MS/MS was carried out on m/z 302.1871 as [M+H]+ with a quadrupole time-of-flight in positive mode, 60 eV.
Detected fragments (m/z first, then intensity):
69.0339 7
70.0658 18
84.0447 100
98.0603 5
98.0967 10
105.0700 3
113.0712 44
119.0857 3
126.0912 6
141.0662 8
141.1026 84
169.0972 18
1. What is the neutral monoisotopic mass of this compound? 301.1790
2. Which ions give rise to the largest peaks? 141.1026 C7H13N2O+, 113.0712 C5H9N2O+, 84.0447 C4H6NO+
3. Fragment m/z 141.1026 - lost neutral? C10H11NO
4. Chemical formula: C17H23N3O2
5. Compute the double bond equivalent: 8
6. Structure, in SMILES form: CC1(C)NC(=O)N(CCCN2CCc3ccccc3C2)C1=O
